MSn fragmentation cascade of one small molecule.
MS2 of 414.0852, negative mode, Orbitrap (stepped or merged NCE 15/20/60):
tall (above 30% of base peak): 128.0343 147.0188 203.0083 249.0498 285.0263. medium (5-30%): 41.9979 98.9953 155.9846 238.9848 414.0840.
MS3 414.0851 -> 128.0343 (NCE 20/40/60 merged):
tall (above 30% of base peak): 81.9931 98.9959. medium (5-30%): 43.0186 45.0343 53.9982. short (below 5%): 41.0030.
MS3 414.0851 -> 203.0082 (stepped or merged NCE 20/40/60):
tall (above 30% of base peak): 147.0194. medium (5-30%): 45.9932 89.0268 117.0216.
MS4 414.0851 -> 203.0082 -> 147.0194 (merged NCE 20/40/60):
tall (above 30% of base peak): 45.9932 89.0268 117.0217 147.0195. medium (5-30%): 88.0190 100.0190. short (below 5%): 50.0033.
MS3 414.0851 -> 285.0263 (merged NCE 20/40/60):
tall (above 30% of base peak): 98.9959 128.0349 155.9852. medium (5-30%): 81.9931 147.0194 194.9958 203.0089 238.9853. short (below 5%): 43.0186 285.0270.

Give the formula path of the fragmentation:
C20H17ClN3O5- -(C11H14ClNO)-> C9H3N2O4- -(C2O2)-> C7H3N2O2-
C20H17ClN3O5- -(C9H7N)-> C11H10ClN2O5-
Ion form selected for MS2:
[M-H]-
Which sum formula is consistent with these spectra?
C20H18ClN3O5
Assign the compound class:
Benzenoids > Benzene and substituted derivatives > Benzoic acids and derivatives
State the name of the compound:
ethyl 2-[(2-chloro-4-nitrophenyl)carbonylamino]-3-indol-3-ylpropanoate
Which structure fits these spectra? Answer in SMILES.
CCOC(=O)C(Cc1c[nH]c2ccccc12)NC(=O)c1ccc([N+](=O)[O-])cc1Cl
